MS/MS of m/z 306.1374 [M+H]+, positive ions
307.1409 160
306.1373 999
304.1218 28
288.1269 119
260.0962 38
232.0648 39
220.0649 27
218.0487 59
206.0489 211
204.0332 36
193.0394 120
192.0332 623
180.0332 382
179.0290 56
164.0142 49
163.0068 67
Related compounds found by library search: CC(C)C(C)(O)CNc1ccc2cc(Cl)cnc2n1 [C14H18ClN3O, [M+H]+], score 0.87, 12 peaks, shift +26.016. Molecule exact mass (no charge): 305.1295. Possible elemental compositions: C13H23NO5S (+1.4 ppm), C13H21ClFN3O2 (-1.7 ppm), C16H20ClN3O (+2.1 ppm), C9H14F3N9 (-7.5 ppm); 30 CHNOPSFCl formulas within 10 ppm. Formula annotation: C16H20ClN3O. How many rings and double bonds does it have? 8. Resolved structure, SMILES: OCCC1CCCN(c2ccc3cc(Cl)cnc3n2)CC1. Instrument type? Bruker timsTOF Pro 2. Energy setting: 40 eV. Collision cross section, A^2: 171.0.
